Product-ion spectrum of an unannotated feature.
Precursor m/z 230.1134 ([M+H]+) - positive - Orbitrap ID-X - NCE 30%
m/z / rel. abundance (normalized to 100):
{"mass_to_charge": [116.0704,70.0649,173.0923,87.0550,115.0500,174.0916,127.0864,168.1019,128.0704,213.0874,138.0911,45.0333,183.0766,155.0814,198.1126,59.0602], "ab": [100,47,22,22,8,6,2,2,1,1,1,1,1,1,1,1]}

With [M+H]+ as the ion type, we get M = 230.1134 - 1.0073 = 229.1061.
Candidates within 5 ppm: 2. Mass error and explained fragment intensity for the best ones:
C7H17F2N3OS +0.4 ppm, 33%
C9H15N3O4 -0.6 ppm, 97%
m/z 116.0704: C5H10NO2+ (C9H15N3O4); unassigned (C7H17F2N3OS).
Formula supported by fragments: C9H15N3O4, -0.6 ppm, RDBE 4.
Working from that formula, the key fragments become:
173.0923 C7H13N2O3+, loss of C2H3NO
116.0704 C5H10NO2+, loss of C4H6N2O2
115.0500 C4H7N2O2+, loss of C5H9NO2
87.0550 C3H7N2O+, loss of C6H9NO3
70.0649 C4H8N+, loss of C5H8N2O4; pyrrolinium (proline/pyrrolidine immonium)
The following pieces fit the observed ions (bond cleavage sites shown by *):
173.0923 *NCC(=O)N1CCCC1C(=O)O
116.0704 *N1CCCC1C(=O)O
115.0500 *C(=O)CNC(=O)CN
87.0550 *CNC(=O)CN
Pretty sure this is H-Gly-Gly-Pro-OH, C9H15N3O4, SMILES NCC(=O)NCC(=O)N1CCCC1C(=O)O.
